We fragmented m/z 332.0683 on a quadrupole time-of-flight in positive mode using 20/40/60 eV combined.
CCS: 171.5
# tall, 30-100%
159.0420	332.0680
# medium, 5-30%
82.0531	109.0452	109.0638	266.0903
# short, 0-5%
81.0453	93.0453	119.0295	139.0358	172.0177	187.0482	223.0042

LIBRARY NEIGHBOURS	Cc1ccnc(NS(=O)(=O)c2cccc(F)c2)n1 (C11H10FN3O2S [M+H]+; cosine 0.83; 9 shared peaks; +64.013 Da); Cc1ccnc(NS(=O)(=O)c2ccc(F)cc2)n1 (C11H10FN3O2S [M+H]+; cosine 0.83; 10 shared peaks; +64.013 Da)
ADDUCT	[M+H]+
CANDIDATE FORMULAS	C9H15ClF5NO4 (+0.1 ppm), C13H12F3N3O2S (+2.4 ppm), C11H16ClF2NO6 (-7.2 ppm); 86 CHNOPSFCl formulas within 10 ppm
FORMULA	C13H12F3N3O2S
FRAGMENTS	172.0177 C5H6N3O2S+, 159.0420 C8H6F3+, 119.0295 C8H4F+
SMILES	Cc1ccnc(NS(=O)(=O)c2ccc(C(F)(F)F)cc2C)n1
